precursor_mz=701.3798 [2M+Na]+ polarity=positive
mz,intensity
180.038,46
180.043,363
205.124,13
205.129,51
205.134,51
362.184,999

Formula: C20H25N3O2
Fragments: 362.184 C20H25N3NaO2+; 180.043 C10H7NNaO+
Smiles: c12ccccc1cc(CN1CCCC(N3CCCCC3=O)C1)c(=O)[nH]2
Instrument: Bruker timsTOF Pro 2
Collision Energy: 60 eV
Ccs: 260.8
